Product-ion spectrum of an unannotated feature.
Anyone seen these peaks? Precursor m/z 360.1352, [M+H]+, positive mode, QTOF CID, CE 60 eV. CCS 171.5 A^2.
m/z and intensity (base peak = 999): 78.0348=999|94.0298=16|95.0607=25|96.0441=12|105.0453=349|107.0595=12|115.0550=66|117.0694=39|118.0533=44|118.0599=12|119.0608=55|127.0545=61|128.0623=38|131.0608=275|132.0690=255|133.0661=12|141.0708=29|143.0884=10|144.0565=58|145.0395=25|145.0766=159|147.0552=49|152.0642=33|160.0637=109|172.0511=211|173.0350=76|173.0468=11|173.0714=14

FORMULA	C21H17N3O3
SMILES	O=C(NCCOc1cccc2ccccc12)c1cnc2ccccn2c1=O
